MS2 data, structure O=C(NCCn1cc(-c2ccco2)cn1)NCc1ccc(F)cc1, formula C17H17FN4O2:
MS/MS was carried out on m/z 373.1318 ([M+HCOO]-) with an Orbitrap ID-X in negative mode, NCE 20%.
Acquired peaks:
**dominant (30-100%)** 44.9977
**intermediate (5-30%)** 133.0400; 327.1254 [C17H16FN4O2-]
